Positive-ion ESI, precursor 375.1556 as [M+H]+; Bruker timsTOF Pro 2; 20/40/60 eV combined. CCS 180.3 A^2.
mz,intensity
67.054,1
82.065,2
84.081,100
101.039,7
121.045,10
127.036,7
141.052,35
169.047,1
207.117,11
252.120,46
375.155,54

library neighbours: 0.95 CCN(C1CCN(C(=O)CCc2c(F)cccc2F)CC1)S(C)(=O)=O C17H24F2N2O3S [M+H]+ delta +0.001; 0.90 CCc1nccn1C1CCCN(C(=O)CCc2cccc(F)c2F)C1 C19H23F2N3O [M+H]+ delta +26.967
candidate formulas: C12H22N8O4S (-0.4 ppm), C17H24F2N2O3S (+2.0 ppm), C19H22F4O3 (-5.8 ppm), C15H26N4O3S2 (+9.9 ppm); 104 CHNOPSFCl formulas within 10 ppm
formula: C17H24F2N2O3S
diagnostic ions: 84.081 = tetrahydropyridinium (piperidine type)
groups: amide, sulfonamide, benzene ring, piperidine, aryl fluoride
smiles: CCS(=O)(=O)N(C)C1CCN(C(=O)CCc2c(F)cccc2F)CC1
name: N-{1-[3-(2,6-difluorophenyl)propanoyl]piperidin-4-yl}-N-methylethane-1-sulfonamide
